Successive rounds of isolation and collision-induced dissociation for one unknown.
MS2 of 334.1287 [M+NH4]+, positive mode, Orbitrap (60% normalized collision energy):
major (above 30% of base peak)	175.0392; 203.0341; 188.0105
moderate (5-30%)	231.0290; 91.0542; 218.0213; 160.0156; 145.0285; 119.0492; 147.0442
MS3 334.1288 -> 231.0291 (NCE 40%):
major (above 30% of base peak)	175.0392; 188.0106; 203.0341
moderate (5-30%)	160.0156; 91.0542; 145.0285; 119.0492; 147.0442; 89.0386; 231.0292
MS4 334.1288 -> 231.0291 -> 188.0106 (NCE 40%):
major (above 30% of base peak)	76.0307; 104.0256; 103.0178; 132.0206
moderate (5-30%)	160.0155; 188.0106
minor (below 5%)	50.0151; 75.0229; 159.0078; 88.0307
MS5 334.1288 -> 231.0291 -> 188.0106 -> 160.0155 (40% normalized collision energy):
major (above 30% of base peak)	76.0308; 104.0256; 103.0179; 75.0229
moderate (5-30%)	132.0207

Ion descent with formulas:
C17H20NO6+ -(C5H13NO)-> C12H7O5+ -(C2H3O)-> C10H4O4+ -(CO)-> C9H4O3+
What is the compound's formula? C17H16O6. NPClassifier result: Shikimates and Phenylpropanoids; Coumarins. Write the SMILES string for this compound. C(=C)(C)C(O)COc1c2ccoc2c(OC)c2oc(=O)ccc12. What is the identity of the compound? Apaensin. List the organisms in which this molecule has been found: Angelica dahurica.
